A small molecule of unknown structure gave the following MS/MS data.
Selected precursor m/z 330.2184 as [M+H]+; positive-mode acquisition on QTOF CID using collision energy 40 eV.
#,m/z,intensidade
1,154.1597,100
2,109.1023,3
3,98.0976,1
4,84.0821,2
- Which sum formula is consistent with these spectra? C19H27N3O2
- Molecular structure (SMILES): CC(C)CC1CCCN(CC(=O)N2CC(=O)Nc3ccccc32)C1
- Exam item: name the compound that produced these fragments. 4-{2-[3-(2-methylpropyl)piperidin-1-yl]acetyl}-1,2,3,4-tetrahydroquinoxalin-2-one
